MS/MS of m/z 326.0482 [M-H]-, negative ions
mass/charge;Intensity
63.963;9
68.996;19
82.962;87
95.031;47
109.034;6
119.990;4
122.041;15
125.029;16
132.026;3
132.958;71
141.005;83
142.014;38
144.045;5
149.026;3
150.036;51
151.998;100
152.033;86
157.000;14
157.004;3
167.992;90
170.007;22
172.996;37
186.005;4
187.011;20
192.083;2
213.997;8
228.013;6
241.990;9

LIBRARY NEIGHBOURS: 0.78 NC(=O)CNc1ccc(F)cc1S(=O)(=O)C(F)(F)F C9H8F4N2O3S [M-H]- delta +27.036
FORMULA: C12H13F4NO3S
PRECURSOR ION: C12H12F4NO3S-
SMILES: O=S(=O)(c1cc(F)ccc1NCC1(O)CCC1)C(F)(F)F
NAME: 1-{[(4-fluoro-2-trifluoromethanesulfonylphenyl)amino]methyl}cyclobutan-1-ol
INSTRUMENT: Bruker timsTOF Pro 2
COLLISION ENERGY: 40 eV
CCS: 158.6
